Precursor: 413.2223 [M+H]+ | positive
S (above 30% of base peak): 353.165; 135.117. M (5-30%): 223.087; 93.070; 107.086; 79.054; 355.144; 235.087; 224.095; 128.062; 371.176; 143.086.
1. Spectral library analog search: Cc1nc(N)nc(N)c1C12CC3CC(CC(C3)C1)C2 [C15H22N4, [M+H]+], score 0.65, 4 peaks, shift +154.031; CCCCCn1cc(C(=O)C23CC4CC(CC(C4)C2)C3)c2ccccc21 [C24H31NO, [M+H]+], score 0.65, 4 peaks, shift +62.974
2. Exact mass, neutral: 412.2151
3. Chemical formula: C27H28N2O2
4. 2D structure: CC(C)Oc1ccc(-n2cnc3cc(C=Cc4ccc(C(C)(C)O)cc4)ccc32)cc1
5. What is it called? (E)-LHF-535
6. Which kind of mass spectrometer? Orbitrap ID-X
7. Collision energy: 60% (normalized)
